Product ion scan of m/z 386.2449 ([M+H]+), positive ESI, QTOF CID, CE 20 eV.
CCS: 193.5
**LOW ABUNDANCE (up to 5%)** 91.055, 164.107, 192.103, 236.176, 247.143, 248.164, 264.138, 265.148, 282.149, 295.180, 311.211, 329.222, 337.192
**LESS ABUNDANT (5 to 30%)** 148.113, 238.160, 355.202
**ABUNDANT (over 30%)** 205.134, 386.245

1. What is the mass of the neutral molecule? 385.2365
2. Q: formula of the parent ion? C22H32N3O3+
3. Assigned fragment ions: 355.202 C21H27N2O3+, 205.134 C12H17N2O+, 192.103 C11H14NO2+, 148.113 C10H14N+, 91.055 C7H7+
4. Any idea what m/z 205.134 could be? C12H17N2O+
5. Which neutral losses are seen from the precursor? CH5N (methylamine) to 355.202
6. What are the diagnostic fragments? 91.055 = benzyl/tropylium
7. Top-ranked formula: C22H31N3O3
8. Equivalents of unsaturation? 9
9. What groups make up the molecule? amide; alcohol; tertiary amine; benzene ring; piperidine
10. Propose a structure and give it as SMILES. c1(COCC(O)CN2CCCCC2c2ccc(C(=O)NC)n2C)ccccc1
